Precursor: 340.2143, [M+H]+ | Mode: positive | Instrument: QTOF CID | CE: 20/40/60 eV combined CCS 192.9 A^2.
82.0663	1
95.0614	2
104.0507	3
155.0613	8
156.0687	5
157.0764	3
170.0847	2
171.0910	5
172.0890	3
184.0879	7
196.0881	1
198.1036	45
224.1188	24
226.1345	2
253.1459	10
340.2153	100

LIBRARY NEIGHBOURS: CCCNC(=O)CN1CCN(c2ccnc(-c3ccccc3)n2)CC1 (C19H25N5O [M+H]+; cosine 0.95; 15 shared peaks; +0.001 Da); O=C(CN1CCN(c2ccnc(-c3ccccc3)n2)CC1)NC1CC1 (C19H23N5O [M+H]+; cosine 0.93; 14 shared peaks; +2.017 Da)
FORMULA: C19H25N5O
PRECURSOR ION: C19H26N5O+
SMILES: c1(N2CCN(CC(=O)NC(C)C)CC2)ccnc(-c2ccccc2)n1
